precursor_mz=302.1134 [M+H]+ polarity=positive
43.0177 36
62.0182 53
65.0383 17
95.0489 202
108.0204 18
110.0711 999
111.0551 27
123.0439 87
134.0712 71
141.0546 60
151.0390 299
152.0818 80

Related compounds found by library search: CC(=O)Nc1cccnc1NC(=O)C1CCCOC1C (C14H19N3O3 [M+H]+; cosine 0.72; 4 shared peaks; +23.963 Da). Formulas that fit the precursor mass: C13H17F2N3OS (+0.3 ppm), C15H15N3O4 (-0.4 ppm), C11H19F3NO3P (+2.2 ppm), C10H16ClN7O2 (+2.4 ppm); 18 CHNOPSFCl formulas within 5 ppm. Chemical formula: C15H15N3O4. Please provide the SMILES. COc1ccc(Oc2ncccc2NC(C)=O)c(C(N)=O)c1. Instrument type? Orbitrap ID-X. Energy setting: NCE 60.
